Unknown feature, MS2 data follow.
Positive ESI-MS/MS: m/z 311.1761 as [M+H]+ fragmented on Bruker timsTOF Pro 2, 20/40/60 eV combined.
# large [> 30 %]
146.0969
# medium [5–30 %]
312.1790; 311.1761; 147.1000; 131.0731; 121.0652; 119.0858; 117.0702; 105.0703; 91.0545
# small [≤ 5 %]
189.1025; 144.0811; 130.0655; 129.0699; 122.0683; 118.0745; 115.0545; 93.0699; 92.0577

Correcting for [M+H]+, the parent compound comes out at 311.1761 - 1.0073 = 310.1688 Da.
25 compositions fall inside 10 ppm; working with C19H22N2O2 (+2.2 ppm; RDBE 10).
Fragment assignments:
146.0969 C10H12N+, loss of C9H11NO2
131.0731 C9H9N+, loss of C10H14NO2
121.0652 C8H9O+, loss of C11H14N2O
119.0858 C9H11+, loss of C10H12N2O2
117.0702 C9H9+, loss of C10H14N2O2
105.0703 C8H9+, loss of C11H14N2O2
91.0545 C7H7+, loss of C12H16N2O2; benzyl/tropylium
Substructures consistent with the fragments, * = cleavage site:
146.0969 *CN1CCc2ccccc2C1
131.0731 *N1CCc2ccccc2C1
121.0652 *Cc1ccccc1OC
119.0858 *CCc1ccccc1C*
All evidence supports C19H22N2O2 with the connectivity COc1ccccc1CNC(=O)CN1CCc2ccccc2C1.
